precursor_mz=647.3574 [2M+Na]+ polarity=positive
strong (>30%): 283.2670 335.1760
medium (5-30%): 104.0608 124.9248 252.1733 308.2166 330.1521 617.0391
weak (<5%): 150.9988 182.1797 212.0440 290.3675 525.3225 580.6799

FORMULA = C19H24N2O2
GROUPS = urea; benzene ring
SMILES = CC(CCc1ccccc1)NC(=O)NCCOc1ccccc1
INSTRUMENT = Bruker timsTOF Pro 2
COLLISION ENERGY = 20 eV
CCS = 280.5
